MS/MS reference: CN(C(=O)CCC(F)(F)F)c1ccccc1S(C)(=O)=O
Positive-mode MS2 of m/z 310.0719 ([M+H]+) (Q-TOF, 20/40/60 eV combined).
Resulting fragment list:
No.         Product m/z Int.
1           77.021      8
2           92.051      2
3           97.027      7
4           106.066     18
5           107.074     19
6           125.022     17
7           171.036     8
8           186.059     100
